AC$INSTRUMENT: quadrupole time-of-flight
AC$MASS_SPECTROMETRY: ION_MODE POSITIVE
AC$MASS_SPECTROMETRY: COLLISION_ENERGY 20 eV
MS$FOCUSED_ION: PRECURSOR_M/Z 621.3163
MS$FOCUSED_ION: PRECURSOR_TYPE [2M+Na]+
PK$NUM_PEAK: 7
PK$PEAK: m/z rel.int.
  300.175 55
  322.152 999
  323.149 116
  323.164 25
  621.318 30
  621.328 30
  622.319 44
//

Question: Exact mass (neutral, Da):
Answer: 299.1634
Question: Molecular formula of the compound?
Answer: C17H21N3O2
